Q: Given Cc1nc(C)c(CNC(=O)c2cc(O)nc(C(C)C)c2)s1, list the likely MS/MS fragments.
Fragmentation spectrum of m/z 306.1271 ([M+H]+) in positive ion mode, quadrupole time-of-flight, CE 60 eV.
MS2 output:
Mass | 77.039 | 85.012 | 91.055 | 93.071 | 114.038 | 118.066 | 120.077 | 122.061 | 126.038 | 136.077 | 137.084 | 138.043 | 147.056 | 165.067 | 181.098
Intensity | 17 | 25 | 36 | 20 | 14 | 14 | 8 | 9 | 33 | 8 | 33 | 9 | 17 | 100 | 10
CCS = 185.0
